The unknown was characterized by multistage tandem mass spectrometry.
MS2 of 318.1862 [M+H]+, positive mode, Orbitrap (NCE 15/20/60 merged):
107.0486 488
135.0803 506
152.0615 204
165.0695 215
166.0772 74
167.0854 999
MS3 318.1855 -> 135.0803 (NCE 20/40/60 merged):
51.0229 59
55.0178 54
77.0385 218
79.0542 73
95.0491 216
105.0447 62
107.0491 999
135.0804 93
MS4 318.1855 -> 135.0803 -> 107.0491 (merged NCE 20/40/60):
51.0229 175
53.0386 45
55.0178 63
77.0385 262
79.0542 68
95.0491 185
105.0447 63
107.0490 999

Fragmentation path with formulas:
C22H24NO+ -(C13H13N)-> C9H11O+ -(C2H4)-> C7H7O+
- What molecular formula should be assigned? C22H23NO
- Structure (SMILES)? CCOc1ccc(CNC(c2ccccc2)c2ccccc2)cc1
- Substance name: N-benzhydryl-N-(4-ethoxybenzyl)amine
